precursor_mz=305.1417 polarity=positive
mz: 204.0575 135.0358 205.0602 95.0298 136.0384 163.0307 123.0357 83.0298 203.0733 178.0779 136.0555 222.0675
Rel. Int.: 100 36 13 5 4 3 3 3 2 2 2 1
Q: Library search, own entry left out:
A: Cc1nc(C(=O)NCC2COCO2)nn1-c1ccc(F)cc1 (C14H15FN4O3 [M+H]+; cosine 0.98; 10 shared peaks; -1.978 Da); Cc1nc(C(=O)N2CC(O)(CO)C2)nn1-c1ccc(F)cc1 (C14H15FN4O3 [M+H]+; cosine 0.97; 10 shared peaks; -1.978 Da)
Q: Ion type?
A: [M+H-CH3OH]+
Q: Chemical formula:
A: C16H21FN4O3
Q: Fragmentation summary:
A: 204.0575 C10H7FN3O+; 95.0298 C6H4F+
Q: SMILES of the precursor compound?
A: CCC(NC(=O)c1nc(C)n(-c2ccc(F)cc2)n1)C(OC)OC
Q: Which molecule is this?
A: N-(1,1-dimethoxybutan-2-yl)-1-(4-fluorophenyl)-5-methyl-1H-1,2,4-triazole-3-carboxamide
Q: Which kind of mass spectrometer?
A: Bruker timsTOF Pro 2
Q: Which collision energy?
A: 40 eV
Q: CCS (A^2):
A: 172.4
